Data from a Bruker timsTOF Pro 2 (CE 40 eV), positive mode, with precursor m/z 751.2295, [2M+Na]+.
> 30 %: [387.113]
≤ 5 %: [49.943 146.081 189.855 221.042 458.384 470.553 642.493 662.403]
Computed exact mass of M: 364.1205. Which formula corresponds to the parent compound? C16H20N4O4S. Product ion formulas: 146.081 C6H12NO3+. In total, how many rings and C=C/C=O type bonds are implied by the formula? 9. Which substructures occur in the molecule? carboxylic acid; amide; pyrazole; thiazole. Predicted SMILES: Cc1nc(-c2cnn(C)c2)sc1C(=O)N(CC(=O)O)C1CCOCC1.
